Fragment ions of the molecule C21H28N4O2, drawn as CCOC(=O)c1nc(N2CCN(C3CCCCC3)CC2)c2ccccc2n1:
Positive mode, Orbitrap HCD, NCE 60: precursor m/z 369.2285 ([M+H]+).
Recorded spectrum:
strong (>30%): 172.0869 198.1026
medium (5-30%): 44.0493 55.0540 56.0492 68.0491 70.0648 83.0852 85.0757 129.0445 131.0602 170.0712 196.0871 213.1139 215.1295 231.1246
